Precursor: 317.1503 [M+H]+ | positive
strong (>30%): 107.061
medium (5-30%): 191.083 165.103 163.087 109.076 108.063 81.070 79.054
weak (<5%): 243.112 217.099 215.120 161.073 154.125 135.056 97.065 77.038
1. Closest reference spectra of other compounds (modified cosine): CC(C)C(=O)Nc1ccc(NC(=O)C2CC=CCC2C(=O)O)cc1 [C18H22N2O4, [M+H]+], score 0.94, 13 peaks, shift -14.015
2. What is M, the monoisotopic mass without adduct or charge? 316.1423
3. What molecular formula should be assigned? C17H20N2O4
4. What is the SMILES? CCC(=O)Nc1ccc(NC(=O)C2CC=CCC2C(=O)O)cc1
5. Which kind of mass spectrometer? Bruker timsTOF Pro 2
6. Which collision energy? 40 eV
7. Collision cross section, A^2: 180.6
